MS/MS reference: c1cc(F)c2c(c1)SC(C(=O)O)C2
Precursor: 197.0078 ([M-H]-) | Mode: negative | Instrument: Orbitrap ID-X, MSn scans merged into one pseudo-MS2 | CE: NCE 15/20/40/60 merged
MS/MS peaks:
   peak_mz  INTENSITY        ion
  153.0175       1000    C8H6FS-
  151.0021        213    C8H4FS-
  197.0070        208  C9H6FO2S-
  177.0011        182   C9H5O2S-
  149.0063        145    C8H5OS-
  127.0022        119    C6H4FS-
   56.9802         87      C2HS-
  109.0458         83     C7H6F-
  133.0115         56     C8H5S-
   58.9959         34     C2H3S-
   95.0301         24     C6H4F-
  120.0038         22     C7H4S-
